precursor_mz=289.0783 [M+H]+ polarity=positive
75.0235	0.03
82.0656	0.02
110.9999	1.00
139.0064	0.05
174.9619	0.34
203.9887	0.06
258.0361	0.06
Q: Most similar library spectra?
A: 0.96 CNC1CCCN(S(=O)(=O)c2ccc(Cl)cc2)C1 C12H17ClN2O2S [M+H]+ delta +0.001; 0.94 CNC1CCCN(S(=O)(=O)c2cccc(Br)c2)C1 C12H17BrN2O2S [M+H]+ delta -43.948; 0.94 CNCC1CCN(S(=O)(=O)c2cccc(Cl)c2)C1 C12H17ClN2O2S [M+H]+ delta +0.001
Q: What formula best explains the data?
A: C12H17ClN2O2S
Q: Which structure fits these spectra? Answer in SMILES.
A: CNC1CCCN(S(=O)(=O)c2cccc(Cl)c2)C1
Q: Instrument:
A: Bruker timsTOF Pro 2
Q: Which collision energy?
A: 40 eV
